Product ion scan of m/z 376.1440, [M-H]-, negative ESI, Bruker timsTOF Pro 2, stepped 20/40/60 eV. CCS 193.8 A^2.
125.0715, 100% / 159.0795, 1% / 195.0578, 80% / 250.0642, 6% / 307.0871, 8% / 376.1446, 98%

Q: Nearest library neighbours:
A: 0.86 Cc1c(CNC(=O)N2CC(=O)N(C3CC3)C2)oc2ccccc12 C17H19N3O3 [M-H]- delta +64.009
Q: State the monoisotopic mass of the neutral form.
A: 377.1506
Q: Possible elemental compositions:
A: C19H24ClN3O3 (+1.7 ppm), C13H25ClN7O2P (+4.5 ppm), C12H20F5N5O3 (+7.0 ppm), C20H27NO2S2 (+7.8 ppm); 95 CHNOPSFCl formulas within 10 ppm
Q: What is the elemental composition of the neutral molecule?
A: C19H24ClN3O3
Q: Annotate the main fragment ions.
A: 307.0871 C15H16ClN2O3-; 195.0578 C11H12ClO-; 125.0715 C6H9N2O-
Q: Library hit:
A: N-{[4-(3-chlorophenyl)oxan-4-yl]methyl}-3-cyclopropyl-4-oxoimidazolidine-1-carboxamide
Q: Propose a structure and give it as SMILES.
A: C1COCCC1(CNC(=O)N1CC(=O)N(C2CC2)C1)c1cccc(Cl)c1
